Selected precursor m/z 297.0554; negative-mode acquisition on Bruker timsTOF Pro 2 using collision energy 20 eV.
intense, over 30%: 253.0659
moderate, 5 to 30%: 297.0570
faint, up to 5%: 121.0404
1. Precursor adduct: [M-H]-
2. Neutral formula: C12H14N2O5S
3. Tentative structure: O=C(NC1CCCS(=O)(=O)C1)c1ccc(C(=O)O)nc1
4. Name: 5-[(1,1-dioxo-1lambda6-thian-3-yl)carbamoyl]pyridine-2-carboxylic acid
